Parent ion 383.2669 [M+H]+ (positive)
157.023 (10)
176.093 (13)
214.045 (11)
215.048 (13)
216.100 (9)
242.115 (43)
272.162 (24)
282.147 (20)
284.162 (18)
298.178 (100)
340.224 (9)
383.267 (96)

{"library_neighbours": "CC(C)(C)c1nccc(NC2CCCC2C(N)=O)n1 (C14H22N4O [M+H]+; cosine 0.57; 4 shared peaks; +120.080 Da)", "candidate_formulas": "C20H30N8 (+0.7 ppm), C16H35FN4O5 (+1.2 ppm), C17H31FN8O (-2.3 ppm); 15 CHNOPSFCl formulas within 5 ppm", "formula": "C20H30N8", "fragments": "340.224 C18H26N7+, 298.178 C15H20N7+, 284.162 C14H18N7+, 282.147 C14H16N7+, 272.162 C13H18N7+, 242.115 C11H12N7+, 176.093 C8H10N5+", "smiles": "CC(C)C1CN(c2nc(Nc3cc(C(C)(C)C)[nH]n3)c3cc[nH]c3n2)CCN1", "name": "spastazoline", "instrument": "Orbitrap ID-X, MSn scans merged into one pseudo-MS2", "collision_energy": "NCE 20/40/45/60 merged"}
